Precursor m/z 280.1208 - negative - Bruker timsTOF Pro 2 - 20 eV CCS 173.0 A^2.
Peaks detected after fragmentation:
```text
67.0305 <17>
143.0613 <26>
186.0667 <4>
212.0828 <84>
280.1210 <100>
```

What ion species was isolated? [M-H]-. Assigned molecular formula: C15H15N5O. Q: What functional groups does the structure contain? amide, benzene ring, imidazole, pyrazole. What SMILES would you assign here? n1(CCNC(=O)c2cc(-c3ccccc3)[nH]n2)ccnc1.
